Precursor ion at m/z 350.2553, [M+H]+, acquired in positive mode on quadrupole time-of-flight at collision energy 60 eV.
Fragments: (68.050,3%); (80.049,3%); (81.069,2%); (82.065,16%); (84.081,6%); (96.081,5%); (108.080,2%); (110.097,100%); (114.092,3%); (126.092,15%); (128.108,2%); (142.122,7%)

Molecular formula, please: C18H31N5O2. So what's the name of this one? 2-{2-[(3,5-dimethyl-1H-1,2,4-triazol-1-yl)methyl]pyrrolidin-1-yl}-1-(2,6-dimethylmorpholin-4-yl)propan-1-one. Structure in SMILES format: Cc1nc(C)n(CC2CCCN2C(C)C(=O)N2CC(C)OC(C)C2)n1.
